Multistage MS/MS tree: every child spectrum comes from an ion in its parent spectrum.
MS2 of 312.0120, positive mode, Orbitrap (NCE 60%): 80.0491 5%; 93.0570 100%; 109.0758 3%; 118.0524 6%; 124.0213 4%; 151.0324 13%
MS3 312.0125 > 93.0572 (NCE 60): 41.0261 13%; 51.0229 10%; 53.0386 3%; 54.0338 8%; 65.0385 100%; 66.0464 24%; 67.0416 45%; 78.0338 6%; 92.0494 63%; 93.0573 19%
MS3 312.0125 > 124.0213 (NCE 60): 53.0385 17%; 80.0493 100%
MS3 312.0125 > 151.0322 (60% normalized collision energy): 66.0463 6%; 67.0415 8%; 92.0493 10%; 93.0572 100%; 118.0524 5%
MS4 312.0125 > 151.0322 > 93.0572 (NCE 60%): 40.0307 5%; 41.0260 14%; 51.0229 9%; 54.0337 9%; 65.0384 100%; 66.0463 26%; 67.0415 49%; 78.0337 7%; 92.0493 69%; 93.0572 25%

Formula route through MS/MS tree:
C13H12Cl2N3S+ -(C7H5Cl2N2S)-> C6H7N+
C13H12Cl2N3S+ -(C6H5Cl2N)-> C7H7N2S+ -(CNS)-> C6H7N+
adduct: [M+H]+
formula: C13H11Cl2N3S
smiles: S=C(NCc1ccncc1)Nc1ccc(Cl)cc1Cl
